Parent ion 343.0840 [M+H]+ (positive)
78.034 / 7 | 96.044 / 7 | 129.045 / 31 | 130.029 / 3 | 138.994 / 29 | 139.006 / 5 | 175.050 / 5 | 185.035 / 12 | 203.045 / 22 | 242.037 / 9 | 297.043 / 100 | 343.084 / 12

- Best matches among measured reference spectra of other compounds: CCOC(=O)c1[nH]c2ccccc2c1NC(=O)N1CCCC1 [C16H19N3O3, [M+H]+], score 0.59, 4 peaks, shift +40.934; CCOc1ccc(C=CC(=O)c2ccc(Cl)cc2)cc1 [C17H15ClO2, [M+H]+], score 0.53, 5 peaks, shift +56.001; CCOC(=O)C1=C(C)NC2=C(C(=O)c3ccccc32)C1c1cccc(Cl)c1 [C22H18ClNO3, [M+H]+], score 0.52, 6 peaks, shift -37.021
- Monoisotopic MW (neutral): 342.0771
- Determine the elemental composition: C18H15ClN2O3
- List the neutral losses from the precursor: C2H6O (ethanol) to 297.043
- Give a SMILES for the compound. CCOC(=O)c1c(N)c(C(=O)c2ccc(Cl)cc2)n2ccccc12
- Name: ethyl 2-amino-3-(4-chlorobenzoyl)-1-indolizinecarboxylate
- MS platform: Orbitrap ID-X, MSn scans merged into one pseudo-MS2
- Collision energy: merged NCE 15/20/30/40/60
